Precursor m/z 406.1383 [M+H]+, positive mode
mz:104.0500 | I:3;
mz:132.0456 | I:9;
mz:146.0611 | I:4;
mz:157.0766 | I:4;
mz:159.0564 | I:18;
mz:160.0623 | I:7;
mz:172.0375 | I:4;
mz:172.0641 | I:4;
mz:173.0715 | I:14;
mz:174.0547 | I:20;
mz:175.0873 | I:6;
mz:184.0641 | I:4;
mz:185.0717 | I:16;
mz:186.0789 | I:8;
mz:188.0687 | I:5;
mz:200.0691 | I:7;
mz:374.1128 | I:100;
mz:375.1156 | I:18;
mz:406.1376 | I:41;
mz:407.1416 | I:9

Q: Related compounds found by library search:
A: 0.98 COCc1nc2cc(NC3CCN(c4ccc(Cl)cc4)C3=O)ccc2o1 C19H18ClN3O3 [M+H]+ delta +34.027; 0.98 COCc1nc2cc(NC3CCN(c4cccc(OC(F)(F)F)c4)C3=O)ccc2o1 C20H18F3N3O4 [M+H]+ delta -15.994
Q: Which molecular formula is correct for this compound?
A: C20H18F3N3O3
Q: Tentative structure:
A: COCc1nc2cc(NC3CCN(c4ccc(C(F)(F)F)cc4)C3=O)ccc2o1
Q: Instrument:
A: Bruker timsTOF Pro 2
Q: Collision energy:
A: stepped 20/40/60 eV
Q: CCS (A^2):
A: 202.8
